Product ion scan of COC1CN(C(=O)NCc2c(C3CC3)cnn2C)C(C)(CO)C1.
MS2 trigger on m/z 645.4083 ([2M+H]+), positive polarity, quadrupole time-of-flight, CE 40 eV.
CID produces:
strong (>30%): 323.209 [C16H27N4O3+] 172.097 [C8H14NO3+] 146.117 [C7H16NO2+] 123.091 [C7H11N2+]
medium (5-30%): 201.128 178.097 [C9H12N3O+]
CCS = 251.0
